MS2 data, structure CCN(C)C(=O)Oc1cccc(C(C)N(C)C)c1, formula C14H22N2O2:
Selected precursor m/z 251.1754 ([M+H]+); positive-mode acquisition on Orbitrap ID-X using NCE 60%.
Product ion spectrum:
46.065|0.24 "C2H8N+"
58.028|1.00 "C2H4NO+"
86.060|0.42 "C4H8NO+"
